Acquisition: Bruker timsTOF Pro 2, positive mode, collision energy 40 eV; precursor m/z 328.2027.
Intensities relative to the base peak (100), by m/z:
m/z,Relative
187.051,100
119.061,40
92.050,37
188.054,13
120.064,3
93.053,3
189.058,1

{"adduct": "[M+H]+", "candidate_formulas": "C19H25N3O2 (+2.3 ppm), C14H25F4N3O (+6.3 ppm), C16H29N3O2S (-8.0 ppm); 27 CHNOPSFCl formulas within 10 ppm", "formula": "C19H25N3O2", "precursor_ion": "C19H26N3O2+", "fragments": "187.051 C10H7N2O2+, 119.061 C7H7N2+, 92.050 C6H6N+", "rdbe": "9", "smiles": "Cc1ccn2c(=O)c(C(=O)N3CCCC3CC(C)(C)C)cnc2c1"}
